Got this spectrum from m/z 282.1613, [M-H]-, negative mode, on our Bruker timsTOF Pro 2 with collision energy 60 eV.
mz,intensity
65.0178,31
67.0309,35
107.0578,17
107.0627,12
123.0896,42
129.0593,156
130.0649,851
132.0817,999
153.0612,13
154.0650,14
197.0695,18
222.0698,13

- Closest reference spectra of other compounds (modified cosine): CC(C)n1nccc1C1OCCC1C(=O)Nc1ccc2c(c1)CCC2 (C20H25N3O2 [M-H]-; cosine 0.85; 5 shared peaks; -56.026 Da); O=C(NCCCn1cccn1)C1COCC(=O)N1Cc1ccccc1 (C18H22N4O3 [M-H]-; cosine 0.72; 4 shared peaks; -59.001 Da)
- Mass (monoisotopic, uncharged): 283.1685
- Formula: C17H21N3O
- 2D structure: CC(C)Cn1cc(C(=O)Nc2ccc3c(c2)CCC3)cn1
